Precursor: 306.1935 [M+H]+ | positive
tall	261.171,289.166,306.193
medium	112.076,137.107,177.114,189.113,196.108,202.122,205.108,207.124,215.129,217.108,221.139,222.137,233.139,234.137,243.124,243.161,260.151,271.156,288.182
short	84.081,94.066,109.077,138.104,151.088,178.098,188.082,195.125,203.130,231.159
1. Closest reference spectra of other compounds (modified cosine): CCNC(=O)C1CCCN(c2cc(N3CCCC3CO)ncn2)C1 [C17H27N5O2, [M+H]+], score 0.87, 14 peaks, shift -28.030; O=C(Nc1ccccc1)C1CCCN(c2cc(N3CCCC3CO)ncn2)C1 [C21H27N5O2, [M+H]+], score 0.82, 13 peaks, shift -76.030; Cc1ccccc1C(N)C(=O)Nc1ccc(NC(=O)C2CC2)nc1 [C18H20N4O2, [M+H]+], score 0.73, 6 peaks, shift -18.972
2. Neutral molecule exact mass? 305.1852
3. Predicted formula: C15H23N5O2
4. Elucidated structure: NC(=O)C1CCCN(c2cc(N3CCCC3CO)ncn2)C1
5. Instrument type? Bruker timsTOF Pro 2
6. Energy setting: 40 eV
7. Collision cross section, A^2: 172.8
